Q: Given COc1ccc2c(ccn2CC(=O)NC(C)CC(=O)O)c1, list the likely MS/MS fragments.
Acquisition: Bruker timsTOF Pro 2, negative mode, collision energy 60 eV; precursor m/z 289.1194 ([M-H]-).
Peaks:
abundant (>30%) at m/z 102.0552 [C4H8NO2-], 131.0376 [C8H5NO-], 144.0451 [C9H6NO-].
less abundant (5-30%) at m/z 171.0325 [C10H5NO2-].
CCS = 176.0
